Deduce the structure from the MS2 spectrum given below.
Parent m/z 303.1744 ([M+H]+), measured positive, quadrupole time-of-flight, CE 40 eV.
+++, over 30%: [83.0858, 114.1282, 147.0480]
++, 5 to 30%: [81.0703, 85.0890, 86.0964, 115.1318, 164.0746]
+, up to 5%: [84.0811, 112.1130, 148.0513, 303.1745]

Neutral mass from [M+H]+: 303.1744 - 1.0073 = 302.1671 Da.
19 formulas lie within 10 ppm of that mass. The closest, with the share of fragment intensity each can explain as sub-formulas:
C12H20F2N6O +1.5 ppm, 95%
C14H26N2O3S +2.3 ppm, 95%
C15H19FN6 +5.3 ppm, 95%
Coverage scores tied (C14H26N2O3S, C15H19FN6); formula set to C14H26N2O3S (+2.3 ppm, RDBE 3).
Here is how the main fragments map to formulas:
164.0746 C6H14NO2S+, loss of C8H13NO
147.0480 C6H11O2S+, loss of C8H16N2O
114.1282 C7H16N+, loss of C7H11NO3S
112.1130 C7H14N+, loss of C7H13NO3S
86.0964 C5H12N+, loss of C9H15NO3S
85.0890 C5H11N+, loss of C9H16NO3S
84.0811 C5H10N+, loss of C9H17NO3S
83.0858 C6H11+, loss of C8H16N2O3S
81.0703 C6H9+, loss of C8H18N2O3S
The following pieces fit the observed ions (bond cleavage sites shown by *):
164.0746 *NCC1CCS(=O)(=O)CC1
147.0480 *CC1CCS(=O)(=O)CC1
114.1282 *N(C)C(C)C1(C)CC1
112.1130 *N(C)C(C)C1(C)CC1
The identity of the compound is CC(N(C)C(=O)NCC1CCS(=O)(=O)CC1)C1(C)CC1, formula C14H26N2O3S.
Why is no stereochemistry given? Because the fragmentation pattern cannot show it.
